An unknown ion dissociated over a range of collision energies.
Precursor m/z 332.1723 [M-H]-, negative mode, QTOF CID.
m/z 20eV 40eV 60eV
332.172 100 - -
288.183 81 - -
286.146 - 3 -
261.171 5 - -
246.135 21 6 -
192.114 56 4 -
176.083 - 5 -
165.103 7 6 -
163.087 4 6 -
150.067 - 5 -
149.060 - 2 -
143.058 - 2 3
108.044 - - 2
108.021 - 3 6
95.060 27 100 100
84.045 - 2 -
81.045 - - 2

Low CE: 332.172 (C16H22N5O3-) most intense. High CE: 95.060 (C5H7N2-) most intense.
Q: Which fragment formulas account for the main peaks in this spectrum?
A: 288.183 C15H22N5O-; 246.135 C12H16N5O-; 192.114 C10H14N3O-; 95.060 C5H7N2-
Q: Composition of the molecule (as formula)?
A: C16H23N5O3
Q: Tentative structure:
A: Cc1cc(C)n(C(C)CC(=O)Nc2cnn(C(C)(C)C(=O)O)c2)n1
